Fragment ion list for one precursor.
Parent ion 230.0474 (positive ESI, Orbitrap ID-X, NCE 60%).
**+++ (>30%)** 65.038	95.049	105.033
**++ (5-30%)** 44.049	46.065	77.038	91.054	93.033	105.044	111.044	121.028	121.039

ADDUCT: [M+H]+
FORMULA: C9H11NO4S
SMILES: CN(C)S(=O)(=O)c1ccccc1C(=O)O
NAME: 2-(dimethylsulfamoyl)benzoic acid
